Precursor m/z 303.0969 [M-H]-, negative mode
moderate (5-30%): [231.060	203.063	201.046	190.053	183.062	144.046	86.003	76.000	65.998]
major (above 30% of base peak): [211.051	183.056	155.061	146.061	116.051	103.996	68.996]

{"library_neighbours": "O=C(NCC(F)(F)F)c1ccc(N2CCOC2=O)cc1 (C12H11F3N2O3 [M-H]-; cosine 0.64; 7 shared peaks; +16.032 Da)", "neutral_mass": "304.1035", "formula": "C13H15F3N2O3", "fragments": "203.063 C11H8FN2O-, 183.056 C11H7N2O-, 155.061 C10H7N2-, 146.061 C9H8NO-, 116.051 C8H6N-, 103.996 C3F2NO-, 76.000 C2F2N-, 68.996 CF3-", "smiles": "COC(=O)CNc1cc(C(=O)NCC(F)(F)F)ccc1C", "instrument": "Bruker timsTOF Pro 2", "collision_energy": "40 eV", "ccs": "169.5"}
